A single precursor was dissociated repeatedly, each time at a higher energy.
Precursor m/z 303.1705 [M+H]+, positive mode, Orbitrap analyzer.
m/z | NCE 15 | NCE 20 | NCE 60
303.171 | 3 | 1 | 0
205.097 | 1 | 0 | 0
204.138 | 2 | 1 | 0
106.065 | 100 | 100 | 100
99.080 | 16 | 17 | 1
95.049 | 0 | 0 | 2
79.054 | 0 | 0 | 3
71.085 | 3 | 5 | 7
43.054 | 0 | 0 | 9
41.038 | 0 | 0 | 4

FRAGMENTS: 106.065 C7H8N+; 99.080 C6H11O+
FORMULA: C17H22N2O3
SMILES: CCCCCC(=O)N(CN1C(=O)CCC1=O)c1ccccc1
